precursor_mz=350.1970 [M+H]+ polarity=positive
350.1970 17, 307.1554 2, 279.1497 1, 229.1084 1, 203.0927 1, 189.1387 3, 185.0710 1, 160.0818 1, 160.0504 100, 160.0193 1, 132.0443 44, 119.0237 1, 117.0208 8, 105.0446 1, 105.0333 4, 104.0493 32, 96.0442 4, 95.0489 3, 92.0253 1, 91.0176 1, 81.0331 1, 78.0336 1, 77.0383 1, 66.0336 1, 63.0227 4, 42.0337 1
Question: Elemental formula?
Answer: C20H23N5O
Question: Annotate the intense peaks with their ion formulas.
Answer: 160.0504 C8H6N3O+; 105.0333 C7H5O+; 104.0493 C7H6N+; 96.0442 C5H6NO+
Question: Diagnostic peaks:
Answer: 105.0333 = benzoyl
Question: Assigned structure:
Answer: Cc1cccc(N2CCN(C(=O)c3ccc4c(c3)nnn4C)CC2)c1C
Question: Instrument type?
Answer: Orbitrap ID-X
Question: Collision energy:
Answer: NCE 20/30/60 merged
